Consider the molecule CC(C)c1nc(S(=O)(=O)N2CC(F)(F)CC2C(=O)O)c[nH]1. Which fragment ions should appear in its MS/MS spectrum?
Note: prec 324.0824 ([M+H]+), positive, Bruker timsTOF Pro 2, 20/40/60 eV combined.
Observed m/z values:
70.0653 20 C4H8N+
82.0655 3
106.0462 6 C4H6F2N+
109.0762 10 C6H9N2+
129.0481 6 C5H9N2S+
157.0434 2 C6H9N2OS+
173.0383 66 C6H9N2O2S+
175.0340 4
191.0490 22
258.0712 15 C10H13FN3O2S+
278.0773 21 C10H14F2N3O2S+
324.0831 100 C11H16F2N3O4S+
